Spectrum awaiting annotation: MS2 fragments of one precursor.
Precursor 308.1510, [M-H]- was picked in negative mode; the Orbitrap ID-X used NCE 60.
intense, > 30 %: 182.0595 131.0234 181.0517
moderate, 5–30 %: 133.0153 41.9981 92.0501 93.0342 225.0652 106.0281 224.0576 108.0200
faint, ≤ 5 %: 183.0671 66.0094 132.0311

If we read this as [M-H]-, the neutral should be 308.1510 + 1.0073 = 309.1583 Da.
Exam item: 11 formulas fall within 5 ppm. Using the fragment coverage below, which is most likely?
C9H23N7O3S -0.1 ppm, 62%
C12H19F4N5 +2.0 ppm, 58%
C17H19N5O -2.2 ppm, 100%
C14H28FNOS2 -4.4 ppm, 65%
m/z 131.0234 -> C5HN5- (from C17H19N5O); no match within C14H28FNOS2.
Final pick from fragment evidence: C17H19N5O, at -2.2 ppm, RDBE 11.
Fragment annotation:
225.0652 C11H7N5O-, loss of C6H11
224.0576 C11H6N5O-, loss of C6H12
183.0671 C10H7N4-, loss of C7H11NO
182.0595 C10H6N4-, loss of C7H12NO
181.0517 C10H5N4-, loss of C7H13NO
133.0153 C5HN4O-, loss of C12H17N
131.0234 C5HN5-, loss of C12H17O
106.0281 C4H2N4-, loss of C13H16NO
93.0342 C6H5O-, loss of C11H13N5
These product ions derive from c1(Oc2nc(NC3CCCCC3)c3[nH]cnc3n2)ccccc1, molecular formula C17H19N5O.
